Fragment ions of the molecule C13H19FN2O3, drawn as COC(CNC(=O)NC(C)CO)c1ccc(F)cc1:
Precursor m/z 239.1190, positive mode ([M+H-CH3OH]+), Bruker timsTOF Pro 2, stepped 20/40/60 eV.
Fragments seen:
```text
75.023 <88>
76.076 <146>
91.054 <289>
101.039 <263>
109.045 <110>
118.065 <297>
121.045 <106>
138.072 <1000>
```
CCS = 153.5
